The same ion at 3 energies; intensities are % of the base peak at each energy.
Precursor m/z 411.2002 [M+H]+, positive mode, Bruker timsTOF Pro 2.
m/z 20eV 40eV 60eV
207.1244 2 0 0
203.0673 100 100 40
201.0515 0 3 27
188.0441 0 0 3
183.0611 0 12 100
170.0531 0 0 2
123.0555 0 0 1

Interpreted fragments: 203.0673 C13H9F2+; 201.0515 C13H7F2+. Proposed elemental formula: C23H24F2N4O. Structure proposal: Cc1cc(C(=O)N2CCN(C(c3ccc(F)cc3)c3ccc(F)cc3)CC2)nn1C.
